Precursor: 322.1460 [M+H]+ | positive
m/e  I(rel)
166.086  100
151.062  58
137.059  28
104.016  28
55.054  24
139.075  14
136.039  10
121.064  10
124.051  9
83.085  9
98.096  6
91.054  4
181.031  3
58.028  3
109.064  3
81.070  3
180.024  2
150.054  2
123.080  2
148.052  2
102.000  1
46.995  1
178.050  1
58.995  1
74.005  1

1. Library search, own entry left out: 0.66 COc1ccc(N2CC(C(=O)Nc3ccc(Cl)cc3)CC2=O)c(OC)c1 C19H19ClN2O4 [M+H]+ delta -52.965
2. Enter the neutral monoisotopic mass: 321.1399
3. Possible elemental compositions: C11H24N5O2PS (-0.3 ppm), C17H23NO3S (-3.6 ppm), C13H19N7OS (+4.8 ppm); 18 CHNOPSFCl formulas within 5 ppm
4. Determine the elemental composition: C17H23NO3S
5. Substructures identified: lactam; methoxy; thioether; benzene ring
6. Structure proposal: c1(OC)ccc(OC)c(C2SCC(=O)N2C2CCCCC2)c1
7. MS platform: Orbitrap ID-X
8. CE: NCE 60
